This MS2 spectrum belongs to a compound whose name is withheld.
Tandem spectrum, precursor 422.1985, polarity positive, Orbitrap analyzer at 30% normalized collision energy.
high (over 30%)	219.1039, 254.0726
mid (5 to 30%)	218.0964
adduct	[M+H]+
formula	C25H28ClN3O
smiles	c1cc(Cl)cc(Cn2c(CN3CCC(C(=O)NC4CC4)CC3)cc3ccccc32)c1
name	1-({1-[(3-CHLOROPHENYL)METHYL]-1H-INDOL-2-YL}METHYL)-N-CYCLOPROPYLPIPERIDINE-4-CARBOXAMIDE
